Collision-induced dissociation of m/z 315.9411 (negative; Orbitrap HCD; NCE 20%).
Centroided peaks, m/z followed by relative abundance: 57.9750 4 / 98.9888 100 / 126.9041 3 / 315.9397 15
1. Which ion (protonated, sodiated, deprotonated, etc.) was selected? [M-H]-
2. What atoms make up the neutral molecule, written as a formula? C9H8IN3S
3. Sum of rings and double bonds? 7
4. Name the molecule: 3-[(4-iodobenzyl)thio]-4H-1,2,4-triazole
5. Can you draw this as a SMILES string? Ic1ccc(CSc2ncn[nH]2)cc1
